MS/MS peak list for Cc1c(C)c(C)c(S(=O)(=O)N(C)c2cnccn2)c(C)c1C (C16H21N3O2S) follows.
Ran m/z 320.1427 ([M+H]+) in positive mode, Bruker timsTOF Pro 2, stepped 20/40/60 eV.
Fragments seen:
Ion m/z: 80.037 91.054 105.070 108.056 109.064 117.070 119.086 132.093 133.102 147.117 148.125 149.097 159.112 226.135 256.181 320.144
I: 47 7 8 15 59 7 9 3 31 25 36 4 3 4 15 100
label: [C4H4N2+] - - [C5H6N3+] - - - [C10H12+] [C10H13+] [C11H15+] [C11H16+] - - - - [C16H22N3O2S+]
CCS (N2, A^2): 177.4
